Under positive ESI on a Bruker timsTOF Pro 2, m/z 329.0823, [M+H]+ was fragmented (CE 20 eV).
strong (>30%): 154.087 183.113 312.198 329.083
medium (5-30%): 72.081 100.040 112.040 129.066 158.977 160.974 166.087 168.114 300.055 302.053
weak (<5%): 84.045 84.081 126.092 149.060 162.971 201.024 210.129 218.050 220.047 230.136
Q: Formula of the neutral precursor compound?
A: C15H18Cl2N2O2
Q: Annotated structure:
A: CC(C)(CNC(=O)C1CNC(=O)C1)c1c(Cl)cccc1Cl
Q: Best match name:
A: N-[2-(2,6-dichlorophenyl)-2-methylpropyl]-5-oxopyrrolidine-3-carboxamide
